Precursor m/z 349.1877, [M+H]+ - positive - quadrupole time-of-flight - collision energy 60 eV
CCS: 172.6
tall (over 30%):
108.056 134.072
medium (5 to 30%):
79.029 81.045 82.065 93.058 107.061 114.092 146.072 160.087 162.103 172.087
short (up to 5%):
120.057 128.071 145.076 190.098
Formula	C17H24N4O4
Smiles	C(=O)(C1CCN(c2cnccn2)CC1)N1CCCC1(COC)C(=O)O
Name	2-(methoxymethyl)-1-[1-(pyrazin-2-yl)piperidine-4-carbonyl]pyrrolidine-2-carboxylic acid
